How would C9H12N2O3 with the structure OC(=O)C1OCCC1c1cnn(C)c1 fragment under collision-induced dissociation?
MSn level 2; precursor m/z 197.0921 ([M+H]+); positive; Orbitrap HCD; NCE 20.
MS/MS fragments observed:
m/z,Intensity %,ion
197.0919,100,C9H13N2O3+
151.0865,65,C8H11N2O+
123.0915,5,C7H11N2+
123.0552,14,C6H7N2O+
121.0759,9,C7H9N2+
106.9999,4,
95.0603,5,C5H7N2+
